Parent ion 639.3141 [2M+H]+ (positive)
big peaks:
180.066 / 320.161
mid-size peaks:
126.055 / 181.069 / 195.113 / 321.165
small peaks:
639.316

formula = C16H21N3O4
smiles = Cc1cc(O)cc(=O)n1CCC(=O)N1CCCC2C(=O)NCC21
instrument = Bruker timsTOF Pro 2
collision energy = stepped 20/40/60 eV
ccs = 228.3
